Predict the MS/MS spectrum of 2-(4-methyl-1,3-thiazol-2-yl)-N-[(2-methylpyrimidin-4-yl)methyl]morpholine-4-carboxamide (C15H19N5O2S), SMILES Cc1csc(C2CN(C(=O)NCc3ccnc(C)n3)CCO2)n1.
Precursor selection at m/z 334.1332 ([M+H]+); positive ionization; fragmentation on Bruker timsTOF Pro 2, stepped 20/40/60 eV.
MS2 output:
big peaks, > 30 %: 107.061,150.067,185.075
mid-size peaks, 5–30 %: 114.038,334.134
small peaks, ≤ 5 %: 72.045,80.050,122.072
